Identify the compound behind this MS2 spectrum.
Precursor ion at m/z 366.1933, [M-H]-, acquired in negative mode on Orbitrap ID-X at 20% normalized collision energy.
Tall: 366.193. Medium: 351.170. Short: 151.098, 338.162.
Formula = C20H25N5O2
Smiles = CCn1cnnc1C1CCN(C(=O)Cc2c[nH]c3ccc(OC)cc23)CC1
Name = 1-[4-(4-ethyl-4H-1,2,4-triazol-3-yl)piperidin-1-yl]-2-(5-methoxy-1H-indol-3-yl)ethan-1-one
